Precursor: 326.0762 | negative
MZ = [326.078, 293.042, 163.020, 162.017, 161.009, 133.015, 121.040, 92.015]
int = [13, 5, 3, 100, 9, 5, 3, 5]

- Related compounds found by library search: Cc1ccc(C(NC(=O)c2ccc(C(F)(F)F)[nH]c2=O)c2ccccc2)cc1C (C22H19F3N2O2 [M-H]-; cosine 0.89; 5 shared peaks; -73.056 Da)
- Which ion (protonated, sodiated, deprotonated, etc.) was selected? [M-H]-
- Provide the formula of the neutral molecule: C14H12F3N3O3
- Precursor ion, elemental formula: C14H11F3N3O3-
- Interpreted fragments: 162.017 C6H3F3NO-, 161.009 C6H2F3NO-, 133.015 C5H2F3N-
- Name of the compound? N-[(2-methoxypyridin-3-yl)methyl]-2-oxo-6-(trifluoromethyl)-1,2-dihydropyridine-3-carboxamide
- What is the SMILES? COc1ncccc1CNC(=O)c1ccc(C(F)(F)F)[nH]c1=O
- Which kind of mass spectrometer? Bruker timsTOF Pro 2
- Collision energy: 40 eV
- Collision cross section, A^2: 173.5
